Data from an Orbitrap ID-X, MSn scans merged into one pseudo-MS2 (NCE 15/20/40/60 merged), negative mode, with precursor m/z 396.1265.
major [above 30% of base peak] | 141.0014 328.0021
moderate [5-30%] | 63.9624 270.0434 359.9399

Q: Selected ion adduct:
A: [M+Cl]-
Q: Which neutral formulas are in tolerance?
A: C17H23N5O2S (-0.4 ppm), C12H24ClN9S (+2.0 ppm), C10H26ClFN7O2P (+3.6 ppm); 33 CHNOPSFCl formulas within 5 ppm
Q: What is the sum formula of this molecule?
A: C17H23N5O2S
Q: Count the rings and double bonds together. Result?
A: 9
Q: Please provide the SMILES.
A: c1(-c2ccon2)nnc(N2CCC(CC(=O)NC3CCCC3)CC2)s1
